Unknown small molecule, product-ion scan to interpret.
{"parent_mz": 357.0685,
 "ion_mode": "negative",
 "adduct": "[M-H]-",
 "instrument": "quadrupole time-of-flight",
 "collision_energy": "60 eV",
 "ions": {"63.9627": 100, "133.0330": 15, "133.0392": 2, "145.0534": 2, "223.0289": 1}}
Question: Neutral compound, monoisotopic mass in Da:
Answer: 358.0754
Question: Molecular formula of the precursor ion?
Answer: C15H18ClN2O4S-
Question: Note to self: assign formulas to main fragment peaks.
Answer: 133.0330 C5H9O2S-; 63.9627 O2S-
Question: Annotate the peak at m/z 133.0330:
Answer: C5H9O2S-
Question: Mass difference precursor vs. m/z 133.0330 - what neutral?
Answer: C10H9ClN2O2
Question: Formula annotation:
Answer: C15H19ClN2O4S
Question: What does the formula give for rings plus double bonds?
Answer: 7
Question: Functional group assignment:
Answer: amide, sulfone, benzene ring, aryl chloride
Question: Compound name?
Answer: 2-chloro-5-[3-(cyclopentanesulfonyl)propanamido]benzamide
Question: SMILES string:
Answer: c1c(NC(=O)CCS(=O)(=O)C2CCCC2)ccc(Cl)c1C(N)=O
